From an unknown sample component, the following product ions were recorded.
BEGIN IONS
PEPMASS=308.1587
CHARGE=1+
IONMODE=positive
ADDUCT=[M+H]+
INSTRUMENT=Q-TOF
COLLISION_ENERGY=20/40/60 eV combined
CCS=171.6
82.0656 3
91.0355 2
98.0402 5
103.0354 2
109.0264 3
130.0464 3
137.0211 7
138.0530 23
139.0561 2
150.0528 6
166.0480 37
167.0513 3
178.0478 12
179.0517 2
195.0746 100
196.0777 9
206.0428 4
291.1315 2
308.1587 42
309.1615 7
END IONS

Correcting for [M+H]+, the parent compound comes out at 308.1587 - 1.0073 = 307.1514 Da.
Accurate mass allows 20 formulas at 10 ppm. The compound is C13H20F3N3O2 (+2.2 ppm, 4 rings plus double bonds).
Consistent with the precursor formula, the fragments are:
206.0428 C8H7F3NO2+, loss of C5H14N2
195.0746 C7H10F3N2O+, loss of C6H11NO
178.0478 C7H7F3NO+, loss of C6H14N2O
166.0480 C6H7F3NO+, loss of C7H14N2O
150.0528 C6H7F3N+, loss of C7H14N2O2
138.0530 C5H7F3N+, loss of C8H14N2O2
137.0211 C5H4F3O+, loss of C8H17N3O
109.0264 C4H4F3+, loss of C9H17N3O2
Rough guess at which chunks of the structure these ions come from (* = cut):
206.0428 *C(=O)CN1CC(C(*)=O)C(C(F)(F)F)C1
195.0746 *CN1CC(C(N)=O)C(C(F)(F)F)C1
150.0528 *CN1CC(*)C(C(F)(F)F)C1
138.0530 *C1CN(*)CC1C(F)(F)F
Identified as (3S,4S)-1-{[(cyclobutylmethyl)carbamoyl]methyl}-4-(trifluoromethyl)pyrrolidine-3-carboxamide (C13H20F3N3O2); SMILES: C1C(C(F)(F)F)C(C(N)=O)CN1CC(=O)NCC1CCC1
The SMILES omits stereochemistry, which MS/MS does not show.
